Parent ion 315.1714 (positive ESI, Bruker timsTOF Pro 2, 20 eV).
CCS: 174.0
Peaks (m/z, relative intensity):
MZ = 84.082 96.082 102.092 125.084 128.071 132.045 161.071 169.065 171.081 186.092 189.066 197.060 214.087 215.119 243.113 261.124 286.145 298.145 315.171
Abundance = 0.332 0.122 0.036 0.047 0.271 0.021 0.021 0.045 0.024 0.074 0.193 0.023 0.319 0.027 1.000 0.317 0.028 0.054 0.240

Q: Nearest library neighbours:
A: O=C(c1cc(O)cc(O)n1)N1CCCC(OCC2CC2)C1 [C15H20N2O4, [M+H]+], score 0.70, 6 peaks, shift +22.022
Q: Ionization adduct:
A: [M+H]+
Q: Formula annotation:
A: C18H22N2O3
Q: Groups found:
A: amide, nitrile, benzene ring, piperidine
Q: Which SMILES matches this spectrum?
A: N#Cc1ccccc1OCC(=O)N1CCCC(OCC2CC2)C1
Q: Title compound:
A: 2-{2-[3-(cyclopropylmethoxy)piperidin-1-yl]-2-oxoethoxy}benzonitrile
